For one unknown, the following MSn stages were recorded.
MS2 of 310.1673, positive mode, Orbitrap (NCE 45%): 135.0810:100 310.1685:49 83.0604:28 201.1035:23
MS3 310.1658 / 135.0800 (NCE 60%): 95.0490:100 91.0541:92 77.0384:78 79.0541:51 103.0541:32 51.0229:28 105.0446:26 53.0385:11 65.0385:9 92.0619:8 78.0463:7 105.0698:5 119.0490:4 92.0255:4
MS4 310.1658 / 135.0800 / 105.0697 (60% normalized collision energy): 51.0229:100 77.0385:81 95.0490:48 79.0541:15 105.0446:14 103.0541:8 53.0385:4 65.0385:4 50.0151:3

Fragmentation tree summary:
C17H20N5O+, minus C8H9N5 gives C9H11O+, minus CH2O gives C8H9+
- Adduct: [M+H]+
- State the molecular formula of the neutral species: C17H19N5O
- 2D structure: COc1cccc(CCNc2cc(-n3ccnc3C)ncn2)c1
